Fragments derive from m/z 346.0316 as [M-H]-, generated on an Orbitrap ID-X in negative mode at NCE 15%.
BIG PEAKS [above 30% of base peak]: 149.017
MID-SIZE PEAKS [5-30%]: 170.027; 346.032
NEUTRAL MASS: 347.0398
FORMULA: C15H13N3O3S2
FRAGMENTS: 170.027 C7H8NO2S-; 149.017 C7H5N2S-
SMILES: c1cccc2sc(NC(=O)NS(=O)(=O)c3ccc(C)cc3)nc12
